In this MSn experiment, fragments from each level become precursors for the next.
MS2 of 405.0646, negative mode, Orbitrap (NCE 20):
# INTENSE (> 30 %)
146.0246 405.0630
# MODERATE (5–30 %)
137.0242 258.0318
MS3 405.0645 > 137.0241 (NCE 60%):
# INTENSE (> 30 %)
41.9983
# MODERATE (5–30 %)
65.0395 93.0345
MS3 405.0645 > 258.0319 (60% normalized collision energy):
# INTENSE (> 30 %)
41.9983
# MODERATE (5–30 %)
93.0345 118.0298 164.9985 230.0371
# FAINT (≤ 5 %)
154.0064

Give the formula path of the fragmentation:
C22H14ClN2O4- -(C8H5NO2)-> C14H9ClNO2-
Which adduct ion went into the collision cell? [M-H]-. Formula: C22H15ClN2O4. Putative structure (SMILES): O=C(Nc1ccc(Cl)cc1CN1C(=O)c2ccccc2C1=O)c1ccccc1O. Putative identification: CPPHA.
